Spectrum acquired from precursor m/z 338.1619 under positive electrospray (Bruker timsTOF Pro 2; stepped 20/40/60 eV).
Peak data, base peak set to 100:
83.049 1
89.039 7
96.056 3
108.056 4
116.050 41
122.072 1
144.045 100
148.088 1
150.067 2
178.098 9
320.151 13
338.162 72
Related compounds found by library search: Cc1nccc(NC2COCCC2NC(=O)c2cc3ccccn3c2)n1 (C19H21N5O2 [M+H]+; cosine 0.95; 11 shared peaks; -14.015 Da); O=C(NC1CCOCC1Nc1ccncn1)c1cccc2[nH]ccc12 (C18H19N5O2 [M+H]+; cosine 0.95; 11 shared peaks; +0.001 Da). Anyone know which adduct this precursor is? [M+H]+. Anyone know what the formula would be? C18H19N5O2. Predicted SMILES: O=C(NC1CCOCC1Nc1ccncn1)c1cc2ccccn2c1. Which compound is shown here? N-[(3S,4S)-3-[(pyrimidin-4-yl)amino]oxan-4-yl]indolizine-2-carboxamide.
